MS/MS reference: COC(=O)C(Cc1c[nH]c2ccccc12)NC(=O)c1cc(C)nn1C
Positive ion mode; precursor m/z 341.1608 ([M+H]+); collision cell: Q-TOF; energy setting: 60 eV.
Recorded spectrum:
81.0449 30 C4H5N2+
96.0686 13 C5H8N2+
97.0763 19 C5H9N2+
115.0544 10 C9H7+
123.0556 100 C6H7N2O+
130.0655 31 C9H8N+
157.0760 12 C10H9N2+
167.0606 31 C11H7N2+
CCS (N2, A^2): 179.4
